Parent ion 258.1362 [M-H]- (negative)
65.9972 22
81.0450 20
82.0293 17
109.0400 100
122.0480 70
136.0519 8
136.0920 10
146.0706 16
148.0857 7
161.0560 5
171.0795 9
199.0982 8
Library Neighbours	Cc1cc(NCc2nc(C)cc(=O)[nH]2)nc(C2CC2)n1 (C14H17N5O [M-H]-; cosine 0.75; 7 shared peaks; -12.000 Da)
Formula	C13H17N5O
Fragments	136.0519 C6H6N3O-; 109.0400 C5H5N2O-; 81.0450 C4H5N2-
Smiles	Cc1cc(=O)[nH]c(CNc2nc(C)nc(C)c2C)n1
Instrument	Bruker timsTOF Pro 2
Collision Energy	60 eV
Ccs	169.1
